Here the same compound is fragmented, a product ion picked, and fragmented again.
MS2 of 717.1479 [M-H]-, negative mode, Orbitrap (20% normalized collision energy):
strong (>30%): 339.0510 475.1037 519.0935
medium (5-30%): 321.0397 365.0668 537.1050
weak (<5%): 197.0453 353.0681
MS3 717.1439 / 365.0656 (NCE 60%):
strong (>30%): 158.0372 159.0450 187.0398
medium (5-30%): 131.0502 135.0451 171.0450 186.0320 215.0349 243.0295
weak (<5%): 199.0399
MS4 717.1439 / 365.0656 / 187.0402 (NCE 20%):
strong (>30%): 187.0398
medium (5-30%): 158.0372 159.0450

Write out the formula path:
C36H29O16-, minus C16H16O9 gives C20H13O7-, minus C9H6O4 gives C11H7O3-
Assigned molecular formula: C36H30O16. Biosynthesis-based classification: Shikimates and Phenylpropanoids / Lignans / Neolignans. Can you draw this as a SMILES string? O=C(OC(Cc1ccc(O)c(O)c1)C(=O)O)C1=Cc2cc(O)c(O)cc2C(c2ccc(O)c(O)c2)C1C(=O)OC(Cc1ccc(O)c(O)c1)C(=O)O. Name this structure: Rabdosiin.
